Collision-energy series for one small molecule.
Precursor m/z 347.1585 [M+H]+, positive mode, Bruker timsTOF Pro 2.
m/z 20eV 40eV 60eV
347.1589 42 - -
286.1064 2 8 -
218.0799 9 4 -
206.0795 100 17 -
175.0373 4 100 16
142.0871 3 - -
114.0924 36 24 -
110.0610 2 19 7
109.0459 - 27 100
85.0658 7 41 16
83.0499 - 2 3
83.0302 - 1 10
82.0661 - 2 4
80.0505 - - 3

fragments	206.0795 C9H11F3NO+, 175.0373 C8H6F3O+, 114.0924 C6H12NO+, 85.0658 C5H9O+
formula	C16H21F3N2O3
name	4-methoxy-N-methyl-N-{[2-(trifluoromethoxy)phenyl]methyl}piperidine-4-carboxamide
smiles	c1cccc(CN(C)C(=O)C2(OC)CCNCC2)c1OC(F)(F)F
